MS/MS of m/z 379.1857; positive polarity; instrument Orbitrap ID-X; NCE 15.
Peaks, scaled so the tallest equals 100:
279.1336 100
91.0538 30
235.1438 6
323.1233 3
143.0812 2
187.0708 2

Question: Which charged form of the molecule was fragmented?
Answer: [M+H]+
Question: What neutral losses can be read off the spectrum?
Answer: C4H8 (butene) to 323.1233; C5H8O2 (C5H8O2 (Boc group as isobutene + CO2)) to 279.1336
Question: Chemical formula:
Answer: C19H26N2O6
Question: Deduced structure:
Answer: O(Cc1ccccc1)C(=O)N1CC(NC(=O)OC(C)(C)C)CC1C(=O)OC
